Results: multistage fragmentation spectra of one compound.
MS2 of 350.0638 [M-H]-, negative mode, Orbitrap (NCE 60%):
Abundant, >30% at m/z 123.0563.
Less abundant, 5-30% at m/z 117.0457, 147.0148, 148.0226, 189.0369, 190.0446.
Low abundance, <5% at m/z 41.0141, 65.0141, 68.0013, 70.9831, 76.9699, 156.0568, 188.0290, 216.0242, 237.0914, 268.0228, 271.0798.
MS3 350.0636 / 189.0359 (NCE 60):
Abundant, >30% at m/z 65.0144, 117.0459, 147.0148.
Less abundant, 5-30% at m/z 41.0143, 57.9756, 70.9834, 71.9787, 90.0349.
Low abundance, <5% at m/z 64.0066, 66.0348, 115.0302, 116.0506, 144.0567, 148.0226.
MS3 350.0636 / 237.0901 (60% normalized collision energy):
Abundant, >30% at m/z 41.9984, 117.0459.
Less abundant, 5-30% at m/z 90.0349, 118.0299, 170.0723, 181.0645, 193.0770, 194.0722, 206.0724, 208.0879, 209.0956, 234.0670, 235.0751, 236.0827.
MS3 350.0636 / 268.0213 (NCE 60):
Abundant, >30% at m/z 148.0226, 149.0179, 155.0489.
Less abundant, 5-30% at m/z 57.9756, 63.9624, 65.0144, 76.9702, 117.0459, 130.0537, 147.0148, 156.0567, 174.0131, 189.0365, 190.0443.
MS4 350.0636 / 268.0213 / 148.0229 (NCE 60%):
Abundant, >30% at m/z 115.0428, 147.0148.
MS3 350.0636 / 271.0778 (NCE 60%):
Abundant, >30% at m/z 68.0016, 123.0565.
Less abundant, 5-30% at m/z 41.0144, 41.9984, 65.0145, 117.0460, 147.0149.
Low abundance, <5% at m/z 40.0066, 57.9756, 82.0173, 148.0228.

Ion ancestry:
C15H16N3O3S2-, minus C5H6O gives C10H10N3O2S2-
C15H16N3O3S2-, minus CH3O2S gives C14H13N3OS-
Suggest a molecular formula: C15H17N3O3S2. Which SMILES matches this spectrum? C=CCCC(=O)Nc1nc(-c2ccc(NS(C)(=O)=O)cc2)cs1.
